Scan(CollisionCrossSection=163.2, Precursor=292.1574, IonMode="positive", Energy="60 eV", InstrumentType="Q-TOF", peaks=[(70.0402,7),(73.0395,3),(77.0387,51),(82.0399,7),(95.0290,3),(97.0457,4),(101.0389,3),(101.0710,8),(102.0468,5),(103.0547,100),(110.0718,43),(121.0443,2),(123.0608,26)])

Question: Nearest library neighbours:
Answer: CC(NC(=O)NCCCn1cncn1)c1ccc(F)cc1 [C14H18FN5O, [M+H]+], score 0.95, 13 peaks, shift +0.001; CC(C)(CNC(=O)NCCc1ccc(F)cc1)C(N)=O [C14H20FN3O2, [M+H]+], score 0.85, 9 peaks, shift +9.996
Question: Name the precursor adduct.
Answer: [M+H]+
Question: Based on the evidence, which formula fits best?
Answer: C14H18FN5O
Question: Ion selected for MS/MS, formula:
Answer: C14H19FN5O+
Question: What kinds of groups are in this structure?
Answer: urea, benzene ring, aryl fluoride
Question: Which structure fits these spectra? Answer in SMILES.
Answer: CC(NC(=O)NCCCn1cncn1)c1ccccc1F
